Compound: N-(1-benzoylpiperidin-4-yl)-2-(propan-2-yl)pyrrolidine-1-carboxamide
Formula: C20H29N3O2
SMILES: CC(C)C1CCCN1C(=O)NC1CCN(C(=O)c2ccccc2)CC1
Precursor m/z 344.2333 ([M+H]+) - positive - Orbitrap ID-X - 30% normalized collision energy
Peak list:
55.054[0.06]; 84.081[0.20]; 95.085[0.05]; 97.101[0.07]; 98.096[0.08]; 105.033[0.15]; 112.112[0.03]; 114.128[0.27]; 140.107[1.00]; 187.123[0.10]; 188.107[0.03]; 231.113[0.15]
